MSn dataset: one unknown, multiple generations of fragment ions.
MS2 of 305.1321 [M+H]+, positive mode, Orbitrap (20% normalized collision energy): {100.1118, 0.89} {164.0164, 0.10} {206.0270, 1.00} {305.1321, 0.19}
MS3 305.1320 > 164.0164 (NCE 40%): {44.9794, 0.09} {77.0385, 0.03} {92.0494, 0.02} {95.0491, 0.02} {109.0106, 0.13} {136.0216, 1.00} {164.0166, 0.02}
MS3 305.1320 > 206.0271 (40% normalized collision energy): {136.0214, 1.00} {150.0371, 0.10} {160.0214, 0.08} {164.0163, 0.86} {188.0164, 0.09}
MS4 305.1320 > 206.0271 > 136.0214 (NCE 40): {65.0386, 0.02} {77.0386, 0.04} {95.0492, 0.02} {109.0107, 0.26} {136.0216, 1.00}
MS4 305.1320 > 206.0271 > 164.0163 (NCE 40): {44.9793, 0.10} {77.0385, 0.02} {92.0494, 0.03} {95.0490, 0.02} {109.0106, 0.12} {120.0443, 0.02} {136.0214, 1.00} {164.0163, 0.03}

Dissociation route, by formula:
C16H21N2O2S+ -(C8H15NO)-> C8H6NOS+
C16H21N2O2S+ -(C6H13N)-> C10H8NO2S+ -(C3H2O2)-> C7H6NS+
C16H21N2O2S+ -(C6H13N)-> C10H8NO2S+ -(C2H2O)-> C8H6NOS+
- Formula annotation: C16H20N2O2S
- Suggested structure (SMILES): O=C(CC1Sc2ccccc2NC1=O)NC1CCCCC1
